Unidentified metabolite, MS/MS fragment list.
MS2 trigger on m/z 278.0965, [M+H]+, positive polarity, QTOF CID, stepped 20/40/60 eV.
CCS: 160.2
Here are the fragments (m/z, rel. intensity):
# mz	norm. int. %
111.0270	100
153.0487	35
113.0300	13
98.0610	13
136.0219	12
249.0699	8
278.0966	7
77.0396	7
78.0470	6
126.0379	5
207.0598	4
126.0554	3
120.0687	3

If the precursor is [M+H]+, then M = 278.0965 - 1.0073 = 277.0892 Da.
Neutral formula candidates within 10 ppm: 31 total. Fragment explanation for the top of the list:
C10H16FN3O3S -1.5 ppm, 98%
C13H15N3O2S +2.6 ppm, 100%
C11H20NO3PS -3.3 ppm, 76%
C8H16ClN7S +5.7 ppm, 94%
C10H19N3O2S2 -9.5 ppm, 89%
Parsimony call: C13H15N3O2S (+2.6 ppm, RDBE 8) beats C10H16FN3O3S, which covers the fragments equally but needs more heteroatom kinds.
Observed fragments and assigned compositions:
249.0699 C12H13N2O2S+, loss of CH3N
207.0598 C10H11N2OS+, loss of C3H5NO
153.0487 C7H9N2S+, loss of C6H7NO2
111.0270 C6H7S+, loss of C7H9N3O2
98.0610 C5H8NO+, loss of C8H8N2OS
Structure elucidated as Cc1ccc(Cc2noc(C3CCC(=O)NC3)n2)s1; its formula is C13H15N3O2S.
